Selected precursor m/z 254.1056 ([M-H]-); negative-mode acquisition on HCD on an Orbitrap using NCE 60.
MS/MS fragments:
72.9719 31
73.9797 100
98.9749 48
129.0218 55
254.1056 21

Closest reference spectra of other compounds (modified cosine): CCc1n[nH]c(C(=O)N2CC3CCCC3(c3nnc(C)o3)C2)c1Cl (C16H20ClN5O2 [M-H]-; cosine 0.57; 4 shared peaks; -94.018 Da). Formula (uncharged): C12H18ClN3O. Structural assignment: c1(Cl)c(CC)n[nH]c1C(=O)N1CCCCCC1. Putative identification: 1-(4-chloro-3-ethyl-1H-pyrazole-5-carbonyl)azepane.
